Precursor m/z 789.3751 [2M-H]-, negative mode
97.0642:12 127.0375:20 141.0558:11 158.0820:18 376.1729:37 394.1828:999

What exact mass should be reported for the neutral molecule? 395.1908
So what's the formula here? C21H27F2NO4
What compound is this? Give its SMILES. CC(C)(CC(=O)O)CC(=O)N1C2CCC1CC(O)(Cc1ccc(F)cc1F)C2
What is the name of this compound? 5-{3-[(2,4-difluorophenyl)methyl]-3-hydroxy-8-azabicyclo[3.2.1]octan-8-yl}-3,3-dimethyl-5-oxopentanoic acid
Instrument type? Bruker timsTOF Pro 2
Energy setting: 60 eV
CCS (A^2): 273.7
